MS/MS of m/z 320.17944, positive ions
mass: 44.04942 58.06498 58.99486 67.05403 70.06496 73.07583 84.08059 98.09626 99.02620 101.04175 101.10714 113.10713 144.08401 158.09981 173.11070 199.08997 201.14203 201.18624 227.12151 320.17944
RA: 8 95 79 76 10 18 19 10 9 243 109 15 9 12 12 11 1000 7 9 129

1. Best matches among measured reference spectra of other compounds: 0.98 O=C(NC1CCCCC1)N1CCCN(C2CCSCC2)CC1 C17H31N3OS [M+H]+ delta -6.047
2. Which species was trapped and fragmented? [M+H]+
3. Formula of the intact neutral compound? C17H25N3OS
4. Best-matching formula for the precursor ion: C17H26N3OS+
5. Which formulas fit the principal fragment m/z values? 201.14203 C10H21N2S+, 101.10714 C5H13N2+, 101.04175 C5H9S+, 67.05403 C5H7+, 58.99486 C2H3S+, 58.06498 C3H8N+
6. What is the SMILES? O=C(Nc1ccccc1)N1CCCN(C2CCSCC2)CC1
7. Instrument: Orbitrap ID-X
8. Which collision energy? merged NCE 15/20/60
